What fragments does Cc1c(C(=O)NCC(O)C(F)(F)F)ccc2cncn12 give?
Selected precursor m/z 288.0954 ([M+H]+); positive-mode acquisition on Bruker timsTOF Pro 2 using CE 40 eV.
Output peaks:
77.040	180	C3H6FO+
79.055	222
104.050	299
106.066	484
113.022	146	C3H4F3O+
131.061	999
132.045	91
133.053	52
133.077	57	C8H9N2+
134.084	102
148.064	42
156.027	329	C4H5F3NO2+
159.056	878
233.091	438
261.085	171
288.096	288	C12H13F3N3O2+
